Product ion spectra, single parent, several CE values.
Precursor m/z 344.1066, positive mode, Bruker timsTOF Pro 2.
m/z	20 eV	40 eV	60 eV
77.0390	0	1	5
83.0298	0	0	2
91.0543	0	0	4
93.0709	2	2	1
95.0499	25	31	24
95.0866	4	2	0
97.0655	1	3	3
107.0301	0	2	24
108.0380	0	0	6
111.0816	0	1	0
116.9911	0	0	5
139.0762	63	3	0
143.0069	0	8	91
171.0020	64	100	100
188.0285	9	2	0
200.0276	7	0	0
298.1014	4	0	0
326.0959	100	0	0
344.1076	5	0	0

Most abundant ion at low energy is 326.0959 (C16H18ClFNO3+); at high energy it is 171.0020 (C8H5ClFO+).
1. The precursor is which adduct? [M+H]+
2. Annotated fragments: 326.0959 C16H18ClFNO3+; 171.0020 C8H5ClFO+; 143.0069 C7H5ClF+; 107.0301 C7H4F+
3. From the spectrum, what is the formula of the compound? C16H19ClFNO4
4. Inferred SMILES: Cc1cc(C(=O)NCC(C(=O)O)C2CCOCC2)c(Cl)cc1F
5. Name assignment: 3-[(2-chloro-4-fluoro-5-methylphenyl)formamido]-2-(oxan-4-yl)propanoic acid
